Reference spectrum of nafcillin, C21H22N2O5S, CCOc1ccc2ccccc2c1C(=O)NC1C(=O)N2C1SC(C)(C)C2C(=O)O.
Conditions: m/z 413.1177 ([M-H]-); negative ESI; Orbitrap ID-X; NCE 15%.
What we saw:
strong (>30%): 272.0738
medium (5-30%): 369.1262
weak (<5%): 243.0347
